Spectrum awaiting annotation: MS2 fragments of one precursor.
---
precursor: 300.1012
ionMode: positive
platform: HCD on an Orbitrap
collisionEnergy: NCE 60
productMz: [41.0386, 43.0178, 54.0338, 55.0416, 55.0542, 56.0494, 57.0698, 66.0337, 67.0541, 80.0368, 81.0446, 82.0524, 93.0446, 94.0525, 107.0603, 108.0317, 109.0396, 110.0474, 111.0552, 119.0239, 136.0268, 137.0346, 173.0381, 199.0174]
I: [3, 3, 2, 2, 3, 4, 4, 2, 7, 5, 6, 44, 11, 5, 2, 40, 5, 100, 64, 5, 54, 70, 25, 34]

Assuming [M+H]+, subtracting the adduct gives 300.1012 - 1.0073 = 299.0939 Da for the neutral.
Elemental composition C12H17N3O4S (-0.2 ppm, RDBE 6), picked from 20 formulas within 5 ppm.
Interpreting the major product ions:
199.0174 C7H7N2O3S+, loss of C5H11NO
111.0552 C5H7N2O+, loss of C7H11NO3S
110.0474 C5H6N2O+, loss of C7H12NO3S
108.0317 C5H4N2O+, loss of C7H14NO3S
82.0524 C4H6N2+, loss of C8H12NO4S
Match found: C12H17N3O4S / CS(=O)(=O)c1ccc(NC(=O)NC2CCOCC2)cn1
